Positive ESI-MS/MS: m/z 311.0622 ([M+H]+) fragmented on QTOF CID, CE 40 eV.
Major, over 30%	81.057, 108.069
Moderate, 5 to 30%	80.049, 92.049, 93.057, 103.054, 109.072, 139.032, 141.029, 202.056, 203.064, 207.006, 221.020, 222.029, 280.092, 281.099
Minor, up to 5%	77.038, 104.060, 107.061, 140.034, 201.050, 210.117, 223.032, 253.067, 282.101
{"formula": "C14H15ClN2O2S", "rdbe": "8", "smiles": "O=S(=O)(Nc1cccc(C)n1)c1cc(C)c(Cl)cc1C", "name": "4-chloro-2,5-dimethyl-N-(6-methylpyridin-2-yl)benzene-1-sulfonamide"}
